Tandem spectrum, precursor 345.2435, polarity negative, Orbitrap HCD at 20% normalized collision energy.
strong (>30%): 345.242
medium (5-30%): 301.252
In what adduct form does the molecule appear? [M-H]-. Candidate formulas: C22H34O3 (-0.1 ppm), C15H34N6OS (-2.0 ppm), C16H35N4O2P (+2.9 ppm), C15H31FN6O2 (+4.4 ppm); 7 CHNOPSFCl formulas within 5 ppm. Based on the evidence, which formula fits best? C22H34O3. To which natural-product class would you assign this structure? Polyketides > Aromatic polyketides > Catechols with side chains. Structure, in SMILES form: CCCCCCC=CCCCCCCCc1cccc(O)c1C(=O)O. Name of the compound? Ginkgolic acid. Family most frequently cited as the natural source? Ginkgoaceae.
